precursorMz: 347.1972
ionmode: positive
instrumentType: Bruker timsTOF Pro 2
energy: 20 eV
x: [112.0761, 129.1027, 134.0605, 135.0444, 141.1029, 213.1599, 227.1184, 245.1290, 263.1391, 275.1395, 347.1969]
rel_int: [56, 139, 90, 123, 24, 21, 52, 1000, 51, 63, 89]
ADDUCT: [M+H]+
FORMULA: C19H26N2O4
SMILES: CC1NC(=O)CCC1NC(=O)c1ccccc1COC1CCOCC1
